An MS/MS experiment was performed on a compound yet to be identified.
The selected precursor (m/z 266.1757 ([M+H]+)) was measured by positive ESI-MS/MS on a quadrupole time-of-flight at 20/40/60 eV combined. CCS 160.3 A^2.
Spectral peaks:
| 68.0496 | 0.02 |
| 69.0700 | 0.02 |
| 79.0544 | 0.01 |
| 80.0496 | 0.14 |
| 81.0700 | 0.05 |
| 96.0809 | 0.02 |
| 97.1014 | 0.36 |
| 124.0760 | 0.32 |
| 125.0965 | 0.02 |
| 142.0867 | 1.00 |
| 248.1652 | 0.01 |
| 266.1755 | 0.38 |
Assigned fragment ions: 142.0867 C7H12NO2+; 124.0760 C7H10NO+; 97.1014 C7H13+; 81.0700 C6H9+; 80.0496 C5H6N+
Assign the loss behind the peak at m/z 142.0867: C8H12O
Chemical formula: C15H23NO3
Rings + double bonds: 5
Substructures: carboxylic acid; amide; pyrrolidine
Structure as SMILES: O=C(O)C1CC2CCC1N2C(=O)C1CCCCCC1
